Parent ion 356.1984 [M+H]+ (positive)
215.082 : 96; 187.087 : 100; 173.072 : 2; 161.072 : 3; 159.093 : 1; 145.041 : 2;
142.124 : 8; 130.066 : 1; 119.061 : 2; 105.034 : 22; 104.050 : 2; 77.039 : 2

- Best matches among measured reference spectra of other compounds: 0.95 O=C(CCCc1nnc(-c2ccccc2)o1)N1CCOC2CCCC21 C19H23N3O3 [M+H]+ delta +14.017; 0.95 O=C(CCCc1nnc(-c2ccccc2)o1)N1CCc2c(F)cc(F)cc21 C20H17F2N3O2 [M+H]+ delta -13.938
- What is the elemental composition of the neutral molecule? C20H25N3O3
- What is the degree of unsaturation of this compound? 10
- Output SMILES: O=C(CCCc1nnc(-c2ccccc2)o1)N1CCOC2CCCCC21
- Which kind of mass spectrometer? Bruker timsTOF Pro 2
- Which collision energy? 40 eV
